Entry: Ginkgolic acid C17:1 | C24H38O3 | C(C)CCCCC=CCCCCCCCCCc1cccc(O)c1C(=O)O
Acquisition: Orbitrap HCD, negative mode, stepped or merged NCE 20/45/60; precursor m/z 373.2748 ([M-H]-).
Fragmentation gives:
Abundant (over 30%): 329.2832 [C23H37O-] / 373.2729 [C24H37O3-]
Less abundant (5 to 30%): 106.0419 [C7H6O-] / 119.0497 [C8H7O-] / 121.0289 [C7H5O2-]
Low abundance (up to 5%): 92.0262 [C6H4O-] / 133.0654 [C9H9O-] / 175.1121 [C12H15O-] / 189.1277 [C13H17O-] / 203.1431 [C14H19O-]
